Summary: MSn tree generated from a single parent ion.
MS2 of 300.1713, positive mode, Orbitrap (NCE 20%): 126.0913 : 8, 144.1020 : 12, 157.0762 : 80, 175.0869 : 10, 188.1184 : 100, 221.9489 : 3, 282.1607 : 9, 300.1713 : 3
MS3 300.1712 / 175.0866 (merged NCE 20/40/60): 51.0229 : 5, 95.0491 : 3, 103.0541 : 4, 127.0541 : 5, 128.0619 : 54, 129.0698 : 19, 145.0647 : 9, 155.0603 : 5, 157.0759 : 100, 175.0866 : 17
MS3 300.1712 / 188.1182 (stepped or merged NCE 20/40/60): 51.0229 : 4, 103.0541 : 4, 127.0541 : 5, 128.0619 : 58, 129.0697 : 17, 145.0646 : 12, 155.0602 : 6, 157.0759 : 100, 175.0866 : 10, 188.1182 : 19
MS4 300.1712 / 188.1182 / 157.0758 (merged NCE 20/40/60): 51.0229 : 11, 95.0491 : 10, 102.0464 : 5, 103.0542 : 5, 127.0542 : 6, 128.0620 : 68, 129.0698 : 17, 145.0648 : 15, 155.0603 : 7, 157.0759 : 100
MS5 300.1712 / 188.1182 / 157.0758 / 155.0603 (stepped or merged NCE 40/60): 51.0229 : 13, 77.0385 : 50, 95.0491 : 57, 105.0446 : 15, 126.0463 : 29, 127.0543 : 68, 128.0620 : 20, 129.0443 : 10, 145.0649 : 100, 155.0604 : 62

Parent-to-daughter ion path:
C17H22N3O2+, minus C6H8O2 gives C11H14N3+, minus CH5N gives C10H9N2+, minus H2 gives C10H7N2+
{"adduct": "[M+H]+", "formula": "C17H21N3O2", "smiles": "CN(Cc1cc(-c2ccccc2)n[nH]1)C(=O)C1(O)CCCC1"}
